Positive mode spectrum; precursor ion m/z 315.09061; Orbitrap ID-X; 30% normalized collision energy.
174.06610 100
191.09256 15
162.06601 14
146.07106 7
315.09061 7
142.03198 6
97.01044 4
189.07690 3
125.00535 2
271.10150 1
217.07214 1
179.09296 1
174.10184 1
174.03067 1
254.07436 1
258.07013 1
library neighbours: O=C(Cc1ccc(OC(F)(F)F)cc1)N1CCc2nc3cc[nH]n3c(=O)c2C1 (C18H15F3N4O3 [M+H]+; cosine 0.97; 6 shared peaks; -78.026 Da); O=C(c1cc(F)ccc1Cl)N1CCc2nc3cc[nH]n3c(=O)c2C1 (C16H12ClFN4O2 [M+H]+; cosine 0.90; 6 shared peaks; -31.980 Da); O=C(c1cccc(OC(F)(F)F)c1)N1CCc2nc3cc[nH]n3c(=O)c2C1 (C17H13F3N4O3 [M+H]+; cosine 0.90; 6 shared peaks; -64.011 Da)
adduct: [M+H]+
neutral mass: 314.0837
formula: C15H14N4O2S
precursor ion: C15H15N4O2S+
rdbe: 11
smiles: c1ccc(CC(=O)N2CCc3nc4cc[nH]n4c(=O)c3C2)s1
